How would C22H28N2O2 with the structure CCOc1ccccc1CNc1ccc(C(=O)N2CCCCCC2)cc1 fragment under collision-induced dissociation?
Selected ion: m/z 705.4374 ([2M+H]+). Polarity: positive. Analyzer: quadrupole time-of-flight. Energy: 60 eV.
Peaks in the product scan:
strong (>30%): 353.223 [C22H29N2O2+] 254.118 [C16H16NO2+]
medium (5-30%): 135.081 [C9H11O+] 126.092 [C7H12NO+]
CCS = 267.1
